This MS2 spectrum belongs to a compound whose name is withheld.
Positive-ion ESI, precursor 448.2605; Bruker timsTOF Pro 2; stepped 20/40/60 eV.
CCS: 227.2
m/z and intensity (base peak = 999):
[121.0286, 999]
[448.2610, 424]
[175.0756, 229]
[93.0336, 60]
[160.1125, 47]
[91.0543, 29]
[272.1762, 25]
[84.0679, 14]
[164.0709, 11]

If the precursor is [M+H]+, then M = 448.2605 - 1.0073 = 447.2532 Da.
Exam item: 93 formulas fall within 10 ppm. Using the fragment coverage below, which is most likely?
C24H34FN3O4 -0.2 ppm, 100%
C20H33N9OS +0.8 ppm, 100%
C18H35FN7O3P +2.1 ppm, 100%
C27H33N3O3 +2.3 ppm, 100%
C22H34ClN7O +4.2 ppm, 100%
Result: C27H33N3O3 (+2.3 ppm, RDBE 13). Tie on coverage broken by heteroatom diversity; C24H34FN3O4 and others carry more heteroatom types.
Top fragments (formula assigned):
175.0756 C11H11O2+, loss of C16H23N3O
160.1125 C11H14N+, loss of C16H20N2O3
121.0286 C7H5O2+, loss of C20H29N3O
93.0336 C6H5O+, loss of C21H29N3O2
Correct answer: O=C(c1ccc(OCC2CC2)cc1)N1CCN(C2CCCN(Cc3ccccc3)C2=O)CC1 with formula C27H33N3O3
Note: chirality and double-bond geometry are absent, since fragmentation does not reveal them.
